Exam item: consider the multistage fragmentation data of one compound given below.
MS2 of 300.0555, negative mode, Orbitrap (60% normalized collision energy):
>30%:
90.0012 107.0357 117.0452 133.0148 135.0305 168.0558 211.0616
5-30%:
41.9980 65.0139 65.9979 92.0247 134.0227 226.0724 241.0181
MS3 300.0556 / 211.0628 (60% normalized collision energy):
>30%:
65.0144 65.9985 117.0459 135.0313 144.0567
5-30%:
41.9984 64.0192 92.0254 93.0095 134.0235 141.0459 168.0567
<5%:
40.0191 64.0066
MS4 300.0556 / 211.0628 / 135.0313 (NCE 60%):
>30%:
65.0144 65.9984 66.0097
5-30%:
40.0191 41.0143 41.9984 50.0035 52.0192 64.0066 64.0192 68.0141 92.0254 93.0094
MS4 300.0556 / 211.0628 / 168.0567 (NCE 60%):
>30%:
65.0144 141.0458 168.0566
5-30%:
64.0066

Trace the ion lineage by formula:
C13H10N5O2S-, minus C2H3NOS gives C11H7N4O-, minus C6H4 gives C5H3N4O-
C13H10N5O2S-, minus C2H3NOS gives C11H7N4O-, minus CHNO gives C10H6N3-
adduct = [M-H]-
formula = C13H11N5O2S
smiles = NC(=O)CSc1nc2[nH]ncc2c(=O)n1-c1ccccc1
